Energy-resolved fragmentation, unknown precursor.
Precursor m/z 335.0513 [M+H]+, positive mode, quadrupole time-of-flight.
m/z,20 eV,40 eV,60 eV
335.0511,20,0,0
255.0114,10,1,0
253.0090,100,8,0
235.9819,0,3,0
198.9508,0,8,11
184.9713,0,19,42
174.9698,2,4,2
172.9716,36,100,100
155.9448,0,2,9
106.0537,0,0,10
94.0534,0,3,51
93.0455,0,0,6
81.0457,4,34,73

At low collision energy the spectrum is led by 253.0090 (C9H10BrN4+); at high energy, 172.9716 (C5H6BrN2+) takes over.
What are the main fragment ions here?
253.0090 C9H10BrN4+; 198.9508 C6H4BrN2O+; 184.9713 C6H6BrN2+; 172.9716 C5H6BrN2+; 81.0457 C4H5N2+
Proposed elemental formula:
C14H15BrN4O
Candidate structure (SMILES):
O=C(CC1CC1)N(Cc1ncc[nH]1)c1cncc(Br)c1
